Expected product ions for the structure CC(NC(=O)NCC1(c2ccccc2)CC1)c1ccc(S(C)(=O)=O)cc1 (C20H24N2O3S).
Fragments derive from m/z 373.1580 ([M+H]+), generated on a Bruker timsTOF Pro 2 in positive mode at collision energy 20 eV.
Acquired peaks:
strong (>30%): 148.113 [C10H14N+] 373.159 [C20H25N2O3S+]
medium (5-30%): 191.118 [C11H15N2O+]
CCS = 192.9
